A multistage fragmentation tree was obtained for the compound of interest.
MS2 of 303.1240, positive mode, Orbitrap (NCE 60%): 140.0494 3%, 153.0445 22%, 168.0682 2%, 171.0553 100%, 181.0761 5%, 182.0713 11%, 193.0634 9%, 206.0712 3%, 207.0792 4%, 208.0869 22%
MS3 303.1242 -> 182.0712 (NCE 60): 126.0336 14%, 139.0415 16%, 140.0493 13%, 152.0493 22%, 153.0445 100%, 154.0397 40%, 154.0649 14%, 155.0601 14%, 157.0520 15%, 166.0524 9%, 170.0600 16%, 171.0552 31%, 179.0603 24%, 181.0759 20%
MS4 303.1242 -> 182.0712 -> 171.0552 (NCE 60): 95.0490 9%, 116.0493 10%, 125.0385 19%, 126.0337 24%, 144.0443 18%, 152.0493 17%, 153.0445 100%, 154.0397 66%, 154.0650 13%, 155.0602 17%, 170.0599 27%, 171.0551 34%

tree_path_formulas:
C18H15N4O+ -(C7H7NO)-> C11H8N3+
ADDUCT: [M+H]+
FORMULA: C18H14N4O
SMILES: N#Cc1cc(N2CC(Oc3ccncc3)C2)nc2ccccc12
